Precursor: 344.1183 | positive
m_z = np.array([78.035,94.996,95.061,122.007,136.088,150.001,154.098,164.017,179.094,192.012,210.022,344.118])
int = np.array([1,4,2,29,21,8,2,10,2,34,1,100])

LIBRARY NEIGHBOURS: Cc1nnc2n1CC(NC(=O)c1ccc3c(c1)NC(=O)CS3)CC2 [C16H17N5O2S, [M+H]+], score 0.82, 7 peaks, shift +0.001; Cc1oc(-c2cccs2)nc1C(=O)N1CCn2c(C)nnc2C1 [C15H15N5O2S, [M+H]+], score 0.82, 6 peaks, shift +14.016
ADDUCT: [M+H]+
FORMULA: C16H17N5O2S
FRAGMENTS: 192.012 C9H6NO2S+; 136.088 C7H10N3+; 122.007 C6H4NS+
GROUPS: amide, thiophene
SMILES: Cc1oc(-c2cccs2)nc1C(=O)NC1CCc2nnc(C)n2C1
INSTRUMENT: Bruker timsTOF Pro 2
COLLISION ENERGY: stepped 20/40/60 eV
CCS: 186.3
